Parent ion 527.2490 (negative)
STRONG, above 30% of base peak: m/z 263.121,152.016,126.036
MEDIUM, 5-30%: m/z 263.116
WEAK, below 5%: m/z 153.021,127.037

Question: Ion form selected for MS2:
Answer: [2M-H]-
Question: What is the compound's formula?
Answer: C14H17FN2O2
Question: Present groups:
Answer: alcohol, benzene ring, aryl fluoride
Question: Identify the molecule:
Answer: 1-{[(4-fluoro-1,3-benzoxazol-2-yl)amino]methyl}cyclohexan-1-ol
Question: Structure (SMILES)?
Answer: OC1(CNc2nc3c(F)cccc3o2)CCCCC1
Question: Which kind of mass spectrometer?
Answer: Bruker timsTOF Pro 2
Question: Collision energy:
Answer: stepped 20/40/60 eV
Question: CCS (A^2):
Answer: 220.8
